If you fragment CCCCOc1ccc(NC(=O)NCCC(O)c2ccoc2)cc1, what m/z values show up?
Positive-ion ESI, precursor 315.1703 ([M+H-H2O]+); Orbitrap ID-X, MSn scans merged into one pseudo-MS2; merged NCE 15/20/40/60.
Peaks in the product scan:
big peaks (above 30% of base peak): 315.1714 / 221.1286 / 124.0754 / 107.0487 / 79.0539 | mid-size peaks (5-30%): 95.0488 / 91.0538
